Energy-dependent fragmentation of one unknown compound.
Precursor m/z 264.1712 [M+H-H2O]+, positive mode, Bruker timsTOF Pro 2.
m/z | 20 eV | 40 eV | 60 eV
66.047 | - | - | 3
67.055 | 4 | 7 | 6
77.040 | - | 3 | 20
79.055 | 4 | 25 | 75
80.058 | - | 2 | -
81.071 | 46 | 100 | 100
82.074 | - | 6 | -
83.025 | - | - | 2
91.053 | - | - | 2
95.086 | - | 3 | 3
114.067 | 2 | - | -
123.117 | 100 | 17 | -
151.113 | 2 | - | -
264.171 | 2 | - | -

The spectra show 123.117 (C9H15+) as the strongest signal at low energy, with 81.071 (C6H9+) taking its place at high energy.
Interpreted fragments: 123.117 C9H15+, 81.071 C6H9+, 79.055 C6H7+, 77.040 C6H5+
Deduce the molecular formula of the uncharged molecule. C14H23N3O3
Resolved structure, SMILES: CCC(C(=O)NCc1nc(C)no1)C1(O)CCCCC1
